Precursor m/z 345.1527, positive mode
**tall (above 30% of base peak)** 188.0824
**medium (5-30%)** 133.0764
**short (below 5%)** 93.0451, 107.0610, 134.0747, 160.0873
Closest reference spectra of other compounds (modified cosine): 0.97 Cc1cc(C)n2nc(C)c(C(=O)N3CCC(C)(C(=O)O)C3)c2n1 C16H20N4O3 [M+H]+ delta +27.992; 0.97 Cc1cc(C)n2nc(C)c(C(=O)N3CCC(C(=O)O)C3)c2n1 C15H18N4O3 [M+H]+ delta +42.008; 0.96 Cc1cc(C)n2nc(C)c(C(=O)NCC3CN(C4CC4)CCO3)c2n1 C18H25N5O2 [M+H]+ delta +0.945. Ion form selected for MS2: [M+H]+. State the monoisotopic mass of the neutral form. 344.1449. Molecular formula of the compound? C18H18F2N4O. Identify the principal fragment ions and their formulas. 188.0824 C10H10N3O+, 160.0873 C9H10N3+. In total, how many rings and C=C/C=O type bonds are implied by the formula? 11. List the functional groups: amide; benzene ring; pyrazole; pyrimidine; aryl fluoride. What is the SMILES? Cc1cc(C)n2nc(C)c(C(=O)N(C)Cc3ccc(F)c(F)c3)c2n1. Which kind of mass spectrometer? Bruker timsTOF Pro 2. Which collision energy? 20/40/60 eV combined. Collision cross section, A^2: 178.4.
